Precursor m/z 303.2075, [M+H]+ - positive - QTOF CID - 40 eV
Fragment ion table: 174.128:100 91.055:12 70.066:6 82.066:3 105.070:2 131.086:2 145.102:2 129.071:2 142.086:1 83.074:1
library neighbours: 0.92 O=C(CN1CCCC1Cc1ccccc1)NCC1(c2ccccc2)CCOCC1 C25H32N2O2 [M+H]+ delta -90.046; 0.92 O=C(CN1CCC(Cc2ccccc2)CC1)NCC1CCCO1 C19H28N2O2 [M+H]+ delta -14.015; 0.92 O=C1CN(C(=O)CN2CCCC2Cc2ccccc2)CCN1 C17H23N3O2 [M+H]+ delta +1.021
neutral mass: 302.1994
formula: C18H26N2O2
diagnostic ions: 91.055 = benzyl/tropylium; 70.066 = pyrrolinium (proline/pyrrolidine immonium)
smiles: c1cccc(CC2CCCN2CCC(=O)N2CCOCC2)c1
